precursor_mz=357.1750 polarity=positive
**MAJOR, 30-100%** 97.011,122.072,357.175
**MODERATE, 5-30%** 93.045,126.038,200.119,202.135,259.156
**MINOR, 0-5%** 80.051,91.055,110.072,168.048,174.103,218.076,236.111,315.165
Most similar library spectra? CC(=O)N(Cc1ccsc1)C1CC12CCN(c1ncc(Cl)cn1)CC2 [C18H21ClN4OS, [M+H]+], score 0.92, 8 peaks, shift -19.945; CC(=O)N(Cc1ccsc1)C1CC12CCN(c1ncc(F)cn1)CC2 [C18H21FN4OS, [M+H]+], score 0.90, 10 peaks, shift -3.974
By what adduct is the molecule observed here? [M+H]+
MolecularFormula: C19H24N4OS
Ion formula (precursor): C19H25N4OS+
Annotate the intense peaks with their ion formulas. 200.119 C12H14N3+, 122.072 C6H8N3+, 97.011 C5H5S+
Propose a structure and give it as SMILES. C1CC2(CCN1c1nccc(C)n1)CC2N(Cc1ccsc1)C(C)=O
MS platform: Bruker timsTOF Pro 2
Collision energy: 20/40/60 eV combined
CCS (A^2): 182.7
